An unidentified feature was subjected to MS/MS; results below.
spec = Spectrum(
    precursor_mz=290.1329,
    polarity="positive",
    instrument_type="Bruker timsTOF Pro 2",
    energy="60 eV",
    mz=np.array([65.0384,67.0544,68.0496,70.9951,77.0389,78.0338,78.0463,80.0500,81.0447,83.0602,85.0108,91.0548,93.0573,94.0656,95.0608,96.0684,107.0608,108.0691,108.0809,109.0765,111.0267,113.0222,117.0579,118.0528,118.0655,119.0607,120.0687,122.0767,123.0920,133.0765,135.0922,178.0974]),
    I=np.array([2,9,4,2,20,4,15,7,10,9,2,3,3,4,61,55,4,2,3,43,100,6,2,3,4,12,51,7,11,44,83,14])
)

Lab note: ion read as [M+H]+, so M = 290.1329 - 1.0073 = 289.1256 Da.
Taking C15H19N3OS from the 26 candidates at 10 ppm (+2.6 ppm error, RDBE 8).
Peak-by-peak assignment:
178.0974 C9H12N3O+, loss of C6H8S
135.0922 C8H11N2+, loss of C7H9NOS
133.0765 C8H9N2+, loss of C7H11NOS
120.0687 C7H8N2+, loss of C8H12NOS
119.0607 C7H7N2+, loss of C8H13NOS
111.0267 C6H7S+, loss of C9H13N3O
109.0765 C6H9N2+, loss of C9H11NOS
96.0684 C5H8N2+, loss of C10H12NOS
95.0608 C5H7N2+, loss of C10H13NOS
Interpreted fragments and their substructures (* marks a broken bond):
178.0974 *C(=O)NC1CCc2nc(C)cn2C1
135.0922 *C1CCc2nc(C)cn2C1
133.0765 *C1CCc2nc(C)cn2C1
120.0687 *c1cn2c(n1)CCC(*)C2
The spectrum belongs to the C15H19N3OS compound Cc1cn2c(n1)CCC(NC(=O)Cc1ccc(C)s1)C2.
